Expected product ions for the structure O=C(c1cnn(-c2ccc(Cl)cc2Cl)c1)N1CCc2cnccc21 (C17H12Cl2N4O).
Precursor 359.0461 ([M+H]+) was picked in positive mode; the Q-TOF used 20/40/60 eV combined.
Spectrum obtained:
above 30% of base peak at m/z 238.9779 [C10H5Cl2N2O+] 359.0467 [C17H13Cl2N4O+].
5-30% at m/z 121.0765 [C7H9N2+] 171.9722 176.0141 183.9719.
